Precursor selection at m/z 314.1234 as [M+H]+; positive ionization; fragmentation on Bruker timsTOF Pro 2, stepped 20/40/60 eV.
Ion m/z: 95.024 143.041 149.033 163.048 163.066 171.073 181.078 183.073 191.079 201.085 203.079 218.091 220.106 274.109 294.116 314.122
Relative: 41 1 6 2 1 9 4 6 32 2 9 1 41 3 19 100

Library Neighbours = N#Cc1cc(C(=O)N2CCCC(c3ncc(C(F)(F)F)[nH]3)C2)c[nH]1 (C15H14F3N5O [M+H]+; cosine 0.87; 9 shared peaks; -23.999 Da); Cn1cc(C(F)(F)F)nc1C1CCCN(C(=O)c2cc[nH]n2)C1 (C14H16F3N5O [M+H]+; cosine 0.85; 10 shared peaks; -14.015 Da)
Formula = C13H14F3N5O
Fragments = 294.116 C13H14F2N5O+, 220.106 C9H13F3N3+, 203.079 C9H10F3N2+, 191.079 C8H10F3N2+, 183.073 C9H9F2N2+, 171.073 C8H9F2N2+, 149.033 C5H4F3N2+, 95.024 C4H3N2O+
Smiles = O=C(c1cc[nH]n1)N1CCCC(c2ncc(C(F)(F)F)[nH]2)C1
